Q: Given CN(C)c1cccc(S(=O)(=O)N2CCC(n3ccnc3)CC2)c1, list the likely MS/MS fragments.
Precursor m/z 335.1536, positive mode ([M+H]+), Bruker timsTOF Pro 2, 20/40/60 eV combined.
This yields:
m/z 335.1541; 100.0% | 120.0813; 66.8% | 267.1168; 34.8% | 213.0696; 23.8% | 105.0576; 9.6% | 77.0391; 6.6% | 91.0549; 5.4% | 79.0548; 4.4% | 184.0433; 4.4% | 104.0498; 4.1% | 92.0570; 2.9% | 203.1549; 2.5% | 118.0659; 2.5% | 82.0658; 2.5% | 93.0703; 2.1%.
